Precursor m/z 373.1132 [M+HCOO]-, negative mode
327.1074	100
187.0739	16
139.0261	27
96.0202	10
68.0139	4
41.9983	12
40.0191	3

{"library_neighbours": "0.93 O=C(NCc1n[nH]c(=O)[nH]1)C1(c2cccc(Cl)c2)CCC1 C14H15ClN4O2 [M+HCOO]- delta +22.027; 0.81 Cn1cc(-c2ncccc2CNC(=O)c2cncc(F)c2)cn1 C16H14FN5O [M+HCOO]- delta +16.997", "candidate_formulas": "C14H15F3N4O2 (+0.9 ppm), C16H19ClF2N2O (-1.2 ppm), C12H20F3N2O3P (-4.2 ppm), C13H20ClF3N2O2 (-4.7 ppm), C10H22FN4O3PS (+4.8 ppm); 31 CHNOPSFCl formulas within 5 ppm", "formula": "C14H15F3N4O2", "fragments": "327.1074 C14H14F3N4O2-; 187.0739 C10H10F3-; 139.0261 C4H3N4O2-", "neutral_losses": "CH2O2 (formic acid from the adduct) to 327.1074", "diagnostic_ions": "41.9983 = cyanate", "smiles": "CC(C)(C(=O)NCc1n[nH]c(=O)[nH]1)c1cccc(C(F)(F)F)c1", "instrument": "Orbitrap ID-X, MSn scans merged into one pseudo-MS2", "collision_energy": "NCE 15/20/40/60 merged"}
